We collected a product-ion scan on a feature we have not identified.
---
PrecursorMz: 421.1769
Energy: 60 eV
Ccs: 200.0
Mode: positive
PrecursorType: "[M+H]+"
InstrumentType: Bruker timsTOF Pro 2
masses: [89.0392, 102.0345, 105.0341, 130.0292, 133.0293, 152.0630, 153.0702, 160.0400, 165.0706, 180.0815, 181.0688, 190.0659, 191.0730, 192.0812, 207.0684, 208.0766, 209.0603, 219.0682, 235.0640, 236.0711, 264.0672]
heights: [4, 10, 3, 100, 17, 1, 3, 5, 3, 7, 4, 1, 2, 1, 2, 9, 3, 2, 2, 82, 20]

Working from [M+H]+: M = 421.1769 - 1.0073 = 420.1696 Da.
Got 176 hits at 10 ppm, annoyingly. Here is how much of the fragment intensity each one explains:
C17H24N8O3S +1.0 ppm, 99%
C17H22ClFN10 -1.2 ppm, 85%
C14H25FN8O4S -1.7 ppm, 84%
C24H24N2O5 +2.6 ppm, 99%
Coverage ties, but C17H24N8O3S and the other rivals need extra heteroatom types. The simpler C24H24N2O5 is right (+2.6 ppm; RDBE 14).
MS2 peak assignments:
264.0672 C16H10NO3+, loss of C8H15NO2
236.0711 C15H10NO2+, loss of C9H15NO3
133.0293 C8H5O2+, loss of C16H20N2O3
130.0292 C8H4NO+, loss of C16H21NO4
102.0345 C7H4N+, loss of C17H21NO5
The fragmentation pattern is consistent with CCOC(=O)C1CCCN(C(=O)c2cccc(CN3C(=O)c4ccccc4C3=O)c2)C1, formula C24H24N2O5.
